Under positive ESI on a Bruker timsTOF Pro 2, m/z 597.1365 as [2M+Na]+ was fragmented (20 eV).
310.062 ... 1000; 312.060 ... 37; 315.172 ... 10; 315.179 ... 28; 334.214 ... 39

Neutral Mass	287.0728
Formula	C14H13N3O2S
Fragments	310.062 C14H13N3NaO2S+
